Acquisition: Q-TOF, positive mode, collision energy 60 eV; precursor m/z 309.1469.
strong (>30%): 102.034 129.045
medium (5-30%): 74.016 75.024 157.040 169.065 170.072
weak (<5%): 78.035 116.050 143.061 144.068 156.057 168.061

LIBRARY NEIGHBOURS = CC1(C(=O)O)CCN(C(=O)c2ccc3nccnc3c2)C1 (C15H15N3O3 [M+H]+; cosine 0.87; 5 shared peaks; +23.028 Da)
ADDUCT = [M+H]+
NEUTRAL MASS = 308.1386
FORMULA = C16H16N6O
NAME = 4-[(2S)-2-[(1H-1,2,3-triazol-1-yl)methyl]pyrrolidine-1-carbonyl]-1,6-naphthyridine
SMILES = O=C(c1ccnc2ccncc12)N1CCCC1Cn1ccnn1
